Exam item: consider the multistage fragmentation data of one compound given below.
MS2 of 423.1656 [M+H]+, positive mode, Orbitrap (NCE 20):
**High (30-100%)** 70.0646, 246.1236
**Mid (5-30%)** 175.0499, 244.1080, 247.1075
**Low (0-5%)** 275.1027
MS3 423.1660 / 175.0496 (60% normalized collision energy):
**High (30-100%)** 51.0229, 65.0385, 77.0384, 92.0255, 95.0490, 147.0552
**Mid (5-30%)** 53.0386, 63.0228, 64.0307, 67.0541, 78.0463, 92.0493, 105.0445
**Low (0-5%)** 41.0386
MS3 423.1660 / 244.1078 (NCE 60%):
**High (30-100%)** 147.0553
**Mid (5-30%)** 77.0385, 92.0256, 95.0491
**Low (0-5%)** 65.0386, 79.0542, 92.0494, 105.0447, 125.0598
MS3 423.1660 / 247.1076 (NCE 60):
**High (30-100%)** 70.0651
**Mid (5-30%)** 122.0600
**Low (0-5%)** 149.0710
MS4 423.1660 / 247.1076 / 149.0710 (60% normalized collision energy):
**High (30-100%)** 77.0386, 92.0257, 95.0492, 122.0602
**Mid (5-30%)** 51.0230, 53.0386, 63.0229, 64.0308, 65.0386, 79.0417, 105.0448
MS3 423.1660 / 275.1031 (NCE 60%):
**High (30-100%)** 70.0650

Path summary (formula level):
C22H23N4O5+, minus C13H16N2O3 gives C9H7N2O2+
C22H23N4O5+, minus C9H9NO3 gives C13H14N3O2+
C22H23N4O5+, minus C9H8N2O2 gives C13H15N2O3+, minus C5H6O2 gives C8H9N2O+
- Deduce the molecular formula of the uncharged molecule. C22H22N4O5
- Give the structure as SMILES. COc1ccc(-c2noc(C3CCCN3C(=O)Nc3ccc4c(c3)OCCO4)n2)cc1
